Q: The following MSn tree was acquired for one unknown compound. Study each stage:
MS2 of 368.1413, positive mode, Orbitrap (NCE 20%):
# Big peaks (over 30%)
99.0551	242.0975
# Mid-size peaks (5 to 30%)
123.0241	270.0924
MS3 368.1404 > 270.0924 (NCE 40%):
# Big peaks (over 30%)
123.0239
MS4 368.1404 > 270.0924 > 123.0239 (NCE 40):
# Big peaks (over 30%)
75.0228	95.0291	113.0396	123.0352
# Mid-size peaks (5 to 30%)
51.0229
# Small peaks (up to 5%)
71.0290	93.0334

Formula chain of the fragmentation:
C20H19FN3O3+ -(C4H6N2O)-> C16H13FNO2+ -(C9H9NO)-> C7H4FO+
1. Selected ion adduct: [M+H]+
2. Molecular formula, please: C20H18FN3O3
3. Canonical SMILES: Cc1cc(NC(=O)C(Cc2ccccc2)NC(=O)c2cccc(F)c2)no1
